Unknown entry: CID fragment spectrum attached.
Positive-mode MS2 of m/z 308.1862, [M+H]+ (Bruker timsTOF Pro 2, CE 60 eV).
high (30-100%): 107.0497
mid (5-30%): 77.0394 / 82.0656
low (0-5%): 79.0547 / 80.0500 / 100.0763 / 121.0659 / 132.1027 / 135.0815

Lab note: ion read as [M+H]+, so M = 308.1862 - 1.0073 = 307.1789 Da.
10 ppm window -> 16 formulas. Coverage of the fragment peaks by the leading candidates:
C17H25NO4 +1.8 ppm, 100%
C15H22FN5O -6.2 ppm, 99%
C10H22FN7O3 +6.9 ppm, 100%
C15H24F3NO2 +9.8 ppm, 100%
C12H23F2N5O2 -10.0 ppm, 100%
Candidate C17H25NO4 preferred (+1.8 ppm, RDBE 6); candidates such as C10H22FN7O3 achieve the same coverage only with more heteroatom kinds.
Interpreting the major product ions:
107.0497 C7H7O+, loss of C10H19NO3; hydroxybenzyl
100.0763 C5H10NO+, loss of C12H16O3
82.0656 C5H8N+, loss of C12H18O4
77.0394 C6H5+, loss of C11H21NO4; phenyl
Interpreted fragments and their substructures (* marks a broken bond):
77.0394 *c1ccc(*)cc1
The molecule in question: 3-(4-ethoxyphenyl)-1-[(2S,4R)-2-(hydroxymethyl)-4-methoxypyrrolidin-1-yl]propan-1-one (C17H25NO4), SMILES CCOc1ccc(CCC(=O)N2CC(OC)CC2CO)cc1.
